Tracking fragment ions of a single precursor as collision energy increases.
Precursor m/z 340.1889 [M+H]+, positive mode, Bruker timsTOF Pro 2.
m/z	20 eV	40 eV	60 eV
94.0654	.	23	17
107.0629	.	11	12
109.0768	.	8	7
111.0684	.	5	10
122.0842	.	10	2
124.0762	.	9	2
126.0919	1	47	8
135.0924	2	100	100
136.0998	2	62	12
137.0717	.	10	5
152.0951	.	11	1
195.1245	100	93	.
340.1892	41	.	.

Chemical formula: C17H21N7O. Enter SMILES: COC1CN(Cc2ncnn2-c2ccccc2)CC1c1cn(C)nn1. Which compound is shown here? 5-{[(3S,4S)-3-methoxy-4-(1-methyl-1H-1,2,3-triazol-4-yl)pyrrolidin-1-yl]methyl}-1-phenyl-1H-1,2,4-triazole.
